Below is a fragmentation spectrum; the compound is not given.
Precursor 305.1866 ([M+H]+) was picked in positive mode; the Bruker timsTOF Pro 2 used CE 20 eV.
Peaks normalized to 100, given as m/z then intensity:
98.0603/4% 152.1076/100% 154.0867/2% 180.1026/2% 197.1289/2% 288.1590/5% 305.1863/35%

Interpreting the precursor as [M+H]+ gives M = 305.1866 - 1.0073, i.e. 304.1793 Da.
Exam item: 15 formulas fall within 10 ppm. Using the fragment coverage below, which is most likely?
C10H24N8OS -0.2 ppm, 100%
C17H24N2O3 +2.1 ppm, 100%
C12H25ClN6O +4.9 ppm, 100%
C11H25N6O2P +5.5 ppm, 100%
C10H21FN8O2 +7.1 ppm, 100%
Coverage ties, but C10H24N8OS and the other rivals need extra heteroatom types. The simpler C17H24N2O3 is right (+2.1 ppm; RDBE 7).
Major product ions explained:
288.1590 C17H22NO3+, loss of ammonia (H3N)
152.1076 C9H14NO+, loss of C8H11NO2
98.0603 C5H8NO+, loss of C12H17NO2
These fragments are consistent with N-{2-[(3,5-dimethoxyphenyl)amino]ethyl}cyclohex-3-ene-1-carboxamide, C17H24N2O3 (COc1cc(NCCNC(=O)C2CC=CCC2)cc(OC)c1).
Exact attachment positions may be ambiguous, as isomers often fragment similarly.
